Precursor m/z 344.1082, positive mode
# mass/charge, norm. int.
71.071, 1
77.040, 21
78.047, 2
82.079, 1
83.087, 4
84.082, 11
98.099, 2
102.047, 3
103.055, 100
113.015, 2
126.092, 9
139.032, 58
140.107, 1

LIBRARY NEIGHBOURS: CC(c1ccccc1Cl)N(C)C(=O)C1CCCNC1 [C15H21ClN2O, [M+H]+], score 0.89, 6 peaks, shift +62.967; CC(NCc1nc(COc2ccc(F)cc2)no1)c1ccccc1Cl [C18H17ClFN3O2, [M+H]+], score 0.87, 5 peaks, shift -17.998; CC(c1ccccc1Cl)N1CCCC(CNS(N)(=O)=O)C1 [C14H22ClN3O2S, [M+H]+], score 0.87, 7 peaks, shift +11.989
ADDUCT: [M+H]+
NEUTRAL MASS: 343.1009
FORMULA: C16H22ClNO3S
PRECURSOR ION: C16H23ClNO3S+
FRAGMENTS: 139.032 C8H8Cl+, 126.092 C7H12NO+, 103.055 C8H7+, 102.047 C8H6+, 84.082 C5H10N+, 83.087 C6H11+, 77.040 C6H5+
SMILES: CC(c1ccc(Cl)cc1)S(=O)(=O)CC(=O)N1CCCC1(C)C
NAME: 2-[1-(4-chlorophenyl)ethanesulfonyl]-1-(2,2-dimethylpyrrolidin-1-yl)ethan-1-one
INSTRUMENT: Bruker timsTOF Pro 2
COLLISION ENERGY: 60 eV
CCS: 172.3
